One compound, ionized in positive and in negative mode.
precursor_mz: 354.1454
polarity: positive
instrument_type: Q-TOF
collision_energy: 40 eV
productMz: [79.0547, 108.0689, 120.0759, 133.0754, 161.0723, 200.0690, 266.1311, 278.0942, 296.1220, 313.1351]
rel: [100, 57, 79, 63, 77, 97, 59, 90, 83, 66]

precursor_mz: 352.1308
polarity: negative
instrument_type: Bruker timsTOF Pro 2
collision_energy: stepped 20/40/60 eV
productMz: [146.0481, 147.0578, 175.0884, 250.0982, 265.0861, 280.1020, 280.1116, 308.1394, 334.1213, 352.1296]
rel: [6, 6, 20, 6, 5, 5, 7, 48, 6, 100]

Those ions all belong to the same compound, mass 353.1381 from 354.1454 as [M+H]+; 353.1381 from 352.1308 as [M-H]-.
{"formula": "C19H19N3O4", "fragments": "from the [M-H]- precursor, 334.1213 C19H16N3O3-, 280.1116 C16H14N3O2-, 280.1020 C17H14NO3-, 175.0884 C10H11N2O-, 147.0578 C8H7N2O-", "smiles": "CN1CCC(=O)Nc2cc(C(=O)NCc3ccc(C(=O)O)cc3)ccc21"}
